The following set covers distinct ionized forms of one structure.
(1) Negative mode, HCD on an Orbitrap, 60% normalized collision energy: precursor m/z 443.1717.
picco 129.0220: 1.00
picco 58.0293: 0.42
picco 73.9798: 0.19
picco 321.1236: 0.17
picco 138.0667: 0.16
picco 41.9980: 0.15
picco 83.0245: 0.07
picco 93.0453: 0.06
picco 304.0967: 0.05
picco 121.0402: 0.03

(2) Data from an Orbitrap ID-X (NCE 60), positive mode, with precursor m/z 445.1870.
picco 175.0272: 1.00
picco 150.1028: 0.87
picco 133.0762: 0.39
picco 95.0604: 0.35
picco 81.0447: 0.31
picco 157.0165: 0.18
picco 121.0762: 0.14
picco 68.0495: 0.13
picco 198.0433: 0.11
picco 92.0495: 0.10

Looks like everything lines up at 444.1790 from 443.1717 as [M-H]-; 444.1797 from 445.1870 as [M+H]+ neutral.
{"formula": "C20H25ClN8O2", "fragments": "from the [M+H]+ precursor, 157.0165 C6H6ClN2O+; 150.1028 C8H12N3+; 133.0762 C8H9N2+; 95.0604 C5H7N2+; 81.0447 C4H5N2+", "smiles": "CCc1n[nH]c(C(=O)N2CC(NC(=O)CCc3cn[nH]c3)C(c3cnn(C)c3)C2)c1Cl"}
